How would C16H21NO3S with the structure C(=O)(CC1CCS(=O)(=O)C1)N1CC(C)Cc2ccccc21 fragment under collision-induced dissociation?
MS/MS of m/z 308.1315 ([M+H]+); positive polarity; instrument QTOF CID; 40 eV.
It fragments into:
#mass/charge	int
106.066	11
133.032	31
144.081	11
147.104	8
148.113	18
161.027	12
172.077	7
186.128	7
214.123	100
242.154	3
Collision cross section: 169.2
